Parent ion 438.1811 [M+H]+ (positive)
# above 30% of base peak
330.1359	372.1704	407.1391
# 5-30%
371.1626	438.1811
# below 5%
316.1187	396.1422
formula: C22H24ClN7O
smiles: C1CN(c2ccc(Nc3ncc(Cl)c(Nc4ccccc4C(=O)NC)n3)cc2)CCN1
instrument: Orbitrap ID-X
collision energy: 30% (normalized)
